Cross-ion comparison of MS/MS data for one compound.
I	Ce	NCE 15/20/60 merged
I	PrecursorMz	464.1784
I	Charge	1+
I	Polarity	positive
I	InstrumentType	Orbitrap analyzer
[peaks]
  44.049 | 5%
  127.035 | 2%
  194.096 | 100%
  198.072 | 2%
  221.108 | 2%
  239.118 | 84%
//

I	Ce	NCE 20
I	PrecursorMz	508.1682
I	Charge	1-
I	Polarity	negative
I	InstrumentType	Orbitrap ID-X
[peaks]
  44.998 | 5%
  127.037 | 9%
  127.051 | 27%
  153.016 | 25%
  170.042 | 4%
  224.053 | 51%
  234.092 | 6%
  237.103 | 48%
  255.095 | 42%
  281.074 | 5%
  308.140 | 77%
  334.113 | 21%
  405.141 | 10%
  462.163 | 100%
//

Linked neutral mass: 463.1711 from 464.1784 as [M+H]+; 463.1700 from 508.1682 as [M+HCOO]-
FORMULA: C26H23F2N3O3
FRAGMENTS: from the [M+HCOO]- precursor, 462.163 C26H22F2N3O3-; 308.140 C18H18N3O2-; 255.095 C12H13F2N2O2-; 237.103 C15H13N2O-; 224.053 C11H8F2NO2-
SMILES: CC(NC(=O)Cc1cc(F)cc(F)c1)C(=O)NC1C(=O)N(C)c2ccccc2-c2ccccc21
